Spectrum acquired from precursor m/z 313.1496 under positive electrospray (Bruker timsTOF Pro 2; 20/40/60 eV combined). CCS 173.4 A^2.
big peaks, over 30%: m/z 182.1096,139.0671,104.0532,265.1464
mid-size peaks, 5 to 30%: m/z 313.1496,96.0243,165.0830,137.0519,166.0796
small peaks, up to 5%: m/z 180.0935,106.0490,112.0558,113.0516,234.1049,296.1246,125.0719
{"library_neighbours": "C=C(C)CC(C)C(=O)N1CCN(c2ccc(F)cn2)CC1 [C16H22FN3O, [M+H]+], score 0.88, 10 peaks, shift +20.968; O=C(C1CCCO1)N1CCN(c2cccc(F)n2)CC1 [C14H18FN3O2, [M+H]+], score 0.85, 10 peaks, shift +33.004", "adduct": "[M+H]+", "formula": "C14H21FN4OS", "fragments": "265.1464 C13H18FN4O+, 182.1096 C9H13FN3+, 139.0671 C7H8FN2+, 104.0532 C4H10NS+, 96.0243 C5H3FN+", "rdbe": "6", "groups": "amide, primary amine, thioether, pyridine, piperazine, aryl fluoride", "smiles": "CSCCC(N)C(=O)N1CCN(c2ccc(F)cn2)CC1", "name": "(2S)-2-amino-1-[4-(5-fluoropyridin-2-yl)piperazin-1-yl]-4-(methylsulfanyl)butan-1-one"}
